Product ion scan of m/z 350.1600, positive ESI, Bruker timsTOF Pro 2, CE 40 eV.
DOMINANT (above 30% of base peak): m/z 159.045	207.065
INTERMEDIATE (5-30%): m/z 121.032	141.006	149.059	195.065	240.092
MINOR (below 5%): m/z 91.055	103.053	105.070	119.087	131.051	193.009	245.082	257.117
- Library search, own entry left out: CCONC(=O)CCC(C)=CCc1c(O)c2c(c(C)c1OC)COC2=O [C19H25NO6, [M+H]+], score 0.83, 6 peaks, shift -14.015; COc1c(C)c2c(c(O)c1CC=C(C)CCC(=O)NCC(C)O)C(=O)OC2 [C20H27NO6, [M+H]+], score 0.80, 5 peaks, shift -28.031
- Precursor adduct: [M+H]+
- exact_mass_neutral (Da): 349.1525
- Elemental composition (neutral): C18H23NO6
- Structure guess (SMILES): CONC(=O)CCC(C)=CCc1c(O)c2c(c(C)c1OC)COC2=O
